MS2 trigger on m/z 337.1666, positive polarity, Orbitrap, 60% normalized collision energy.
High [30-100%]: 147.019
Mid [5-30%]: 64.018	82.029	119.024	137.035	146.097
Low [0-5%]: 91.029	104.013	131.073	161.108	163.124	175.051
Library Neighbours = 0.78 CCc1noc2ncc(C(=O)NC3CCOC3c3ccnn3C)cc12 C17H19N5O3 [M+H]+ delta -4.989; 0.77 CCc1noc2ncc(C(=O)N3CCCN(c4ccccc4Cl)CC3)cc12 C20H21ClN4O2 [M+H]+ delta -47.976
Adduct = [M+H]+
Neutral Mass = 336.1586
Formula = C19H20N4O2
Fragments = 147.019 C7H3N2O2+; 146.097 C10H12N+; 119.024 C6H3N2O+; 82.029 C4H4NO+; 64.018 C4H2N+
Smiles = o1nc(CC)c2cc(C(=O)N3CCC(c4ccccn4)CC3)cnc12
